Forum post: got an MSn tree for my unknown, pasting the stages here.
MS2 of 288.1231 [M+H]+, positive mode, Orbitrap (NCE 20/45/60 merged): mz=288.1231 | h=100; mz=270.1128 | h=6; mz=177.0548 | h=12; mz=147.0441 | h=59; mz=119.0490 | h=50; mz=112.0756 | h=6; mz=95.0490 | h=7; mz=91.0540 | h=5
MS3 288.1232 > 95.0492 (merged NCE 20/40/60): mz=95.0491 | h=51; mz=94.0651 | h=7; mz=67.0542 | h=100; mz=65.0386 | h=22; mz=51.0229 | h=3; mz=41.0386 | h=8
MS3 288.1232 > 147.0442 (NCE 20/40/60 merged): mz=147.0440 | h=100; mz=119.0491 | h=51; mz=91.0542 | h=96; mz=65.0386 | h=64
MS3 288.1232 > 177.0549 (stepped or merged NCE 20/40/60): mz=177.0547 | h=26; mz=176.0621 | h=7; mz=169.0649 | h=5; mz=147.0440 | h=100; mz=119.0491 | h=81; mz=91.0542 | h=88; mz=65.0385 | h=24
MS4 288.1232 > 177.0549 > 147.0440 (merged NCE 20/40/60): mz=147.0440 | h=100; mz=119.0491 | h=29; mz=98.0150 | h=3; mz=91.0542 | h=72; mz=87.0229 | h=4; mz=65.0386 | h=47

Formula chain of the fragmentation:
C16H18NO4+ -(C10H11NO3)-> C6H7O+
C16H18NO4+ -(C7H11NO2)-> C9H7O2+
C16H18NO4+ -(C6H9NO)-> C10H9O3+ -(CH2O)-> C9H7O2+
Formula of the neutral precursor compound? C16H17NO4. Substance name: lycorine. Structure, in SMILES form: OC1C=C2CCN3Cc4cc5c(cc4C(C1O)C23)OCO5. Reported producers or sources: Crinum asiaticum, Sternbergia lutea, among others.
